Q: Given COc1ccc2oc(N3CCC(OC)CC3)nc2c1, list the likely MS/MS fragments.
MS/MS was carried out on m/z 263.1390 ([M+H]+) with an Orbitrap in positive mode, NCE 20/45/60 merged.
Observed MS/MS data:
55.054; 8 C4H7+ / 123.044; 5 / 148.039; 3 C8H6NO2+ / 149.047; 3 C8H7NO2+ / 162.042; 13 C8H6N2O2+ / 163.063; 4 / 177.066; 75 C9H9N2O2+ / 188.058; 8 C10H8N2O2+ / 203.082; 30 C11H11N2O2+ / 216.090; 3 C12H12N2O2+
231.113; 27 C13H15N2O2+ / 263.139; 100 C14H19N2O3+
